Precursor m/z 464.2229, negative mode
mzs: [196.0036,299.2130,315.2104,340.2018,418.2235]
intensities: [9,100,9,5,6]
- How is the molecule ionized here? [M+HCOO]-
- Enter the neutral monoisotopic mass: 419.2243
- Formula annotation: C22H33N3O3S
- Top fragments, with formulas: 299.2130 C19H27N2O-
- Identify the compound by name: 4-(cyclopropylsulfamoyl)-N-{[1-(piperidin-1-yl)cyclohexyl]methyl}benzamide
- Structure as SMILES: O=C(NCC1(N2CCCCC2)CCCCC1)c1ccc(S(=O)(=O)NC2CC2)cc1
- MS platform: Bruker timsTOF Pro 2
- Which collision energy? 60 eV
- Collision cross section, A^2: 220.0
